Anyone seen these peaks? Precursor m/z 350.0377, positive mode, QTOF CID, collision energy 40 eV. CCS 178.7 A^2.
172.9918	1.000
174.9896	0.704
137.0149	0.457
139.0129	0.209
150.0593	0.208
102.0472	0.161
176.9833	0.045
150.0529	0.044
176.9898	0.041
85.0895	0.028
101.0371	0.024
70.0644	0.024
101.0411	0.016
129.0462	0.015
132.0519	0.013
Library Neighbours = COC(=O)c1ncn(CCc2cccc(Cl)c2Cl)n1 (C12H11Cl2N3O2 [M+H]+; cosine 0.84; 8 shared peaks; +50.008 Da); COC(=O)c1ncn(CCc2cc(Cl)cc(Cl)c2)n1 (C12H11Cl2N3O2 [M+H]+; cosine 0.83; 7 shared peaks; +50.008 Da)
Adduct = [M+H]+
Formula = C14H17Cl2NO3S
Fragments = 137.0149 C8H6Cl+
Rdbe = 6
Smiles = CC(C(=O)N1CCS(=O)(=O)C(C)C1)c1ccc(Cl)c(Cl)c1
